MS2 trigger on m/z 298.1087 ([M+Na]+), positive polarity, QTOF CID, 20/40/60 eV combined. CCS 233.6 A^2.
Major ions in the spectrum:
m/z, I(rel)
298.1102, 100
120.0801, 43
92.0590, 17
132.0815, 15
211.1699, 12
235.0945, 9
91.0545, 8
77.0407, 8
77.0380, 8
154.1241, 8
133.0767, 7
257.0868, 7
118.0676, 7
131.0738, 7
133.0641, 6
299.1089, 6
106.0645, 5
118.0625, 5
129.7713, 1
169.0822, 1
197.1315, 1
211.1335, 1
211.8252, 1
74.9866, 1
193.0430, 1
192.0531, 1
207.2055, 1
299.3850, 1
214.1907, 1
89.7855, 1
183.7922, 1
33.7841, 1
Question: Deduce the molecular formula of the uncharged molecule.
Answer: C12H21NO4S
Question: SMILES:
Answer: COC1CC(N(C)S(=O)(=O)C2COC2)C12CCC2
